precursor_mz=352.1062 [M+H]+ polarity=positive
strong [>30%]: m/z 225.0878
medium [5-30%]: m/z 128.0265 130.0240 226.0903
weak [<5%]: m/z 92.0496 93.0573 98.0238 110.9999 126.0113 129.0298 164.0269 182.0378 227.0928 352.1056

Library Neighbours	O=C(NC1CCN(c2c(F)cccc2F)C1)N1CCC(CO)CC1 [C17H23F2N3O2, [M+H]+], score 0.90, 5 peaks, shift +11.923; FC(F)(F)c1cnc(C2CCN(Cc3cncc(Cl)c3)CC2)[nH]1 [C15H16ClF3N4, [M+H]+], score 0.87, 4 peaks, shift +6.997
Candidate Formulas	C16H18ClN3O4 (+1.0 ppm), C9H24Cl2N5O3P (-1.3 ppm), C20H12F3N3 (+1.7 ppm), C10H22FNO9S (-2.9 ppm), C17H13N5O4 (+6.2 ppm); 95 CHNOPSFCl formulas within 10 ppm
Formula	C16H18ClN3O4
Precursor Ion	C16H19ClN3O4+
Groups	amide, imide, urea, benzene ring, aryl chloride
Smiles	CCCCN1C(=O)C(=O)N(CCC(=O)Nc2ccccc2Cl)C1=O
Name	3-(3-butyl-2,4,5-trioxoimidazolidin-1-yl)-N-(2-chlorophenyl)propanamide
Instrument	Bruker timsTOF Pro 2
Collision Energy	stepped 20/40/60 eV
Ccs	185.4
